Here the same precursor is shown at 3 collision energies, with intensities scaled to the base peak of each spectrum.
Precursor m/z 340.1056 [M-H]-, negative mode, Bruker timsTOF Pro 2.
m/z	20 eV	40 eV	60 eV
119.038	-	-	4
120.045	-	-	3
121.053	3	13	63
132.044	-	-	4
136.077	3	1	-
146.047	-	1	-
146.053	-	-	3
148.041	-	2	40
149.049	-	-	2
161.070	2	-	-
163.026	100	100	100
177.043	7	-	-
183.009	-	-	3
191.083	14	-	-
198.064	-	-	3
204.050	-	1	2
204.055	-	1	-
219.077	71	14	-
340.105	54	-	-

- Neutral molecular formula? C16H15N5O4
- Identify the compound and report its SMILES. COc1ccc(C)cc1NC(=O)Cn1c(-c2cnccn2)noc1=O
